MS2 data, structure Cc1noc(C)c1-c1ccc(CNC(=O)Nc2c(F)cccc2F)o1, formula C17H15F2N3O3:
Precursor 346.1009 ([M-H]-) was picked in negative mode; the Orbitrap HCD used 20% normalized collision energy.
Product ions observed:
41.9980|0.04 [CNO-] 128.0309|1.00 [C6H4F2N-] 150.0227|0.02 150.0551|0.04 [C8H8NO2-] 151.0304|0.11 160.0559|0.04 164.0707|0.04 [C9H10NO2-] 191.0816|0.18 [C10H11N2O2-] 303.0939|0.06 326.0935|0.05 [C17H13FN3O3-] 346.0999|0.13 [C17H14F2N3O3-]
